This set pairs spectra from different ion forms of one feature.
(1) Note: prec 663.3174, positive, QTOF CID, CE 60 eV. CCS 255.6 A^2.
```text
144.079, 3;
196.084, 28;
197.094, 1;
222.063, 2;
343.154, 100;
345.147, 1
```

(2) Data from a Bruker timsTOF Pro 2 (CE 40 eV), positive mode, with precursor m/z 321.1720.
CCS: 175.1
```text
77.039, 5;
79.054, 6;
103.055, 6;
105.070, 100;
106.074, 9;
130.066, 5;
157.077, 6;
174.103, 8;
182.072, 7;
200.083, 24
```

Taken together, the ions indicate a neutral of 320.1641 from 663.3174 as [2M+Na]+; 320.1647 from 321.1720 as [M+H]+.
What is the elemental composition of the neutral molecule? C19H20N4O. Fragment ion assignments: from the [M+H]+ precursor, 200.083 C11H10N3O+; 182.072 C11H8N3+; 174.103 C10H12N3+; 157.077 C10H9N2+; 105.070 C8H9+. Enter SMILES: c1ccccc1-c1cn(C)nc1NC(=O)NCCc1ccccc1. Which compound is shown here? 3-(1-methyl-4-phenyl-1H-pyrazol-3-yl)-1-(2-phenylethyl)urea.
